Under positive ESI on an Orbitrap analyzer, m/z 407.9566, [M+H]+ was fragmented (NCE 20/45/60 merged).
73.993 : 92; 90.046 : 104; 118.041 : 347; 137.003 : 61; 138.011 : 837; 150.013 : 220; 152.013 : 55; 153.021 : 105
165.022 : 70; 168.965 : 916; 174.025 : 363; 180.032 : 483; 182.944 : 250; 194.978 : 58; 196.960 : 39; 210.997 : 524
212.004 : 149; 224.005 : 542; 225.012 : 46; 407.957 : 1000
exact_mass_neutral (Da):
406.9495
Molecular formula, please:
C16H11BrClN3OS
What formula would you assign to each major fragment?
224.005 C9H7ClN3S+, 212.004 C8H7ClN3S+, 194.978 C8H4ClN2S+, 182.944 C7H4BrO+, 180.032 C8H7ClN3+, 174.025 C9H6N2S+, 168.965 C7H6Br+, 90.046 C7H6+
Predicted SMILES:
O=C(CSc1n[nH]c(-c2ccccc2Cl)n1)c1ccc(Br)cc1
